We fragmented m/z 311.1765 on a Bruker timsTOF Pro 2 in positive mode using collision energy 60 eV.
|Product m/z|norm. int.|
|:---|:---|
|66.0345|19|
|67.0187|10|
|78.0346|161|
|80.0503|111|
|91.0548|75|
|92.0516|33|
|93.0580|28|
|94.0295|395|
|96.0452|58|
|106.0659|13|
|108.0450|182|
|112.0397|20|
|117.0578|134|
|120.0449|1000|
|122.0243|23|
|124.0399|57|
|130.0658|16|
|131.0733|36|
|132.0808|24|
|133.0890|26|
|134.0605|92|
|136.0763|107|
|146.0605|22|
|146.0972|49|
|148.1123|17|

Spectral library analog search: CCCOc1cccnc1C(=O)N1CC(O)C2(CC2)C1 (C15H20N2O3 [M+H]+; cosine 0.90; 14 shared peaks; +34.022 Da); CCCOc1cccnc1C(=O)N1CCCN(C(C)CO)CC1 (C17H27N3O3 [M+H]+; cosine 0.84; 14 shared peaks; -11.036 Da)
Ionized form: [M+H]+
Elemental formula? C19H22N2O2
What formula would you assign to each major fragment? 120.0449 C7H6NO+; 108.0450 C6H6NO+; 94.0295 C5H4NO+
How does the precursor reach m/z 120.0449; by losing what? C12H17NO
Moieties: amide, benzene ring, pyridine
Give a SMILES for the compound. CCCOc1cccnc1C(=O)N1CCc2cc(C)c(C)cc21
